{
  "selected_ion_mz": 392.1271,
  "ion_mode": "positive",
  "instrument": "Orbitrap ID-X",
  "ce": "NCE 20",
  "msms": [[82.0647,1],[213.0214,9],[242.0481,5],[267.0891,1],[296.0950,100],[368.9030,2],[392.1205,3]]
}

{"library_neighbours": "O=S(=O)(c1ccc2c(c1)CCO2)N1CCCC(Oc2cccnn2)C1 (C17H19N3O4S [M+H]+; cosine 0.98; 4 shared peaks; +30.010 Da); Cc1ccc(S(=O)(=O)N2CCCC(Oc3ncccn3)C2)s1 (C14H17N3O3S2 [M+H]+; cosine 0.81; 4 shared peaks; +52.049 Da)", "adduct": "[M+H]+", "formula": "C18H21N3O5S", "groups": "sulfonamide, benzene ring, piperidine", "smiles": "O=S(=O)(c1ccc2c(c1)OCCCO2)N1CCCC(Oc2cnccn2)C1"}
